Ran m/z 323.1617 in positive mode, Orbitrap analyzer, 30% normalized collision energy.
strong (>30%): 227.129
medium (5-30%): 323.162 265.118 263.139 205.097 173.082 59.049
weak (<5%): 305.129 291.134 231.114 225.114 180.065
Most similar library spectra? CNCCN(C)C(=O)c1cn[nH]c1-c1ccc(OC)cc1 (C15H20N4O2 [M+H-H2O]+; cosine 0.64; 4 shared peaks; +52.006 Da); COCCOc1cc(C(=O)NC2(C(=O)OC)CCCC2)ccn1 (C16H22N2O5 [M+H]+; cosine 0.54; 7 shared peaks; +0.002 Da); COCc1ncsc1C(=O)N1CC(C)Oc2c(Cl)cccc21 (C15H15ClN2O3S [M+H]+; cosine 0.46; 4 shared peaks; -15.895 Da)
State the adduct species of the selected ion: [M+H]+
Mass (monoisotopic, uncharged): 322.1542
Q: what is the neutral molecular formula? C17H18N6O
Fragment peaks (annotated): 227.129 C13H15N4+; 173.082 C9H9N4+; 59.049 C3H7O+
Which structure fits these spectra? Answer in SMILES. c1nc(N2CCCC(COc3ncccn3)C2)c2cccnc2n1
